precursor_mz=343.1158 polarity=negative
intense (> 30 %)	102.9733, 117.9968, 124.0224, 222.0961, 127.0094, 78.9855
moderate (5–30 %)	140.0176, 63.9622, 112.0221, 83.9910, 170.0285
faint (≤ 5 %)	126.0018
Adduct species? [M-H]-. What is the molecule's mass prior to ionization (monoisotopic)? 344.1228. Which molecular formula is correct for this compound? C15H24N2O3S2. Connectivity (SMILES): Cc1nc(CS(C)(=O)=O)sc1CC(=O)NCC1CCCCC1. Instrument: Bruker timsTOF Pro 2. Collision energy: 60 eV. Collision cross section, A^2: 182.9.
